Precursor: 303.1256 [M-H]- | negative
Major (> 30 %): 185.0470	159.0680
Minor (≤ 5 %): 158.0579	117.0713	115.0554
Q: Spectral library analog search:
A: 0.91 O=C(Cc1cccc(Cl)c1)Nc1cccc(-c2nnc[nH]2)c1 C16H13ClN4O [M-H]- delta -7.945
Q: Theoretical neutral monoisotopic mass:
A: 304.1324
Q: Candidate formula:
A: C18H16N4O
Q: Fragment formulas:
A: 185.0470 C9H5N4O-; 159.0680 C8H7N4-; 117.0713 C9H9-
Q: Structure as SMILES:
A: c1(C2(C(=O)Nc3cc(-c4ccncc4)n[nH]3)CC2)ccccc1
Q: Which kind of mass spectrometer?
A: Bruker timsTOF Pro 2
Q: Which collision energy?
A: 40 eV
Q: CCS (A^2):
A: 179.2
